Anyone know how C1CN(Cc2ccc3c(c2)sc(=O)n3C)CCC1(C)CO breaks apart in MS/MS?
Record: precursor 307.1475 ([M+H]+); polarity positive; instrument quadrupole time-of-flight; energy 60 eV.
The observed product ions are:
149.0299	100	C8H7NS+
150.0376	73	C8H8NS+
178.0327	16	C9H8NOS+
148.0224	9	C8H6NS+
123.0271	6
121.0114	3
79.0554	2	C6H7+
Collision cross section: 177.3
